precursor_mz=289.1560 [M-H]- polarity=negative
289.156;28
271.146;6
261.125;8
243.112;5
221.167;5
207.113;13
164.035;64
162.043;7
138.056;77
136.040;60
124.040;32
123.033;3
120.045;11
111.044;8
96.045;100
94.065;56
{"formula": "C16H22N2O3", "fragments": "164.035 C8H6NO3-; 138.056 C7H8NO2-; 136.040 C7H6NO2-; 96.045 C5H6NO-; 94.065 C6H8N-", "groups": "amide, pyridine", "smiles": "Cc1cc(O)cc(=O)n1CC(=O)NCC1(C2CC2)CCC1", "instrument": "Bruker timsTOF Pro 2", "collision_energy": "40 eV", "ccs": "171.1"}
